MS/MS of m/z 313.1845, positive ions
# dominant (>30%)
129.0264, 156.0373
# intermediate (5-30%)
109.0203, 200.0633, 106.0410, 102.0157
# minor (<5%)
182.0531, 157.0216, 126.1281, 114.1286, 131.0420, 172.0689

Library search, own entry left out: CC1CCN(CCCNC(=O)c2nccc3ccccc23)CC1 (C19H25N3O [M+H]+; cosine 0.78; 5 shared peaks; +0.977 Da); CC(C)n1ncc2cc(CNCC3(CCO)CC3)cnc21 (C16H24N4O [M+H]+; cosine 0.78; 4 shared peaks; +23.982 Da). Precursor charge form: [M+H]+. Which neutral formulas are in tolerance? C15H22F2N4O (+3.4 ppm), C10H25FN6O2S (+9.1 ppm), C14H30ClFN2S (-9.6 ppm); 24 CHNOPSFCl formulas within 10 ppm. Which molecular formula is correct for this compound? C15H22F2N4O. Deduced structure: CC1(C)CCCN(CCNC(=O)c2cc(C(F)F)ncn2)C1. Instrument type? Bruker timsTOF Pro 2. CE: 60 eV. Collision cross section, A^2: 174.9.
